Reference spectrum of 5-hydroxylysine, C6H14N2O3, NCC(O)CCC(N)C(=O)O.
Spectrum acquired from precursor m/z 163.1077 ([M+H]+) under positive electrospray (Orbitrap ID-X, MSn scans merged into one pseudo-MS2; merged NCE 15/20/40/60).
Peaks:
128.0704 999 C6H10NO2+
55.0541 867 C4H7+
82.0650 667 C5H8N+
56.0493 473 C3H6N+
100.0755 315 C5H10NO+
145.0970 204 C6H13N2O2+
163.1077 155 C6H15N2O3+
146.0810 116 C6H12NO3+
74.0234 107 C2H4NO2+
84.0805 91 C5H10N+
99.0915 30 C5H11N2+
53.0385 26 C4H5+
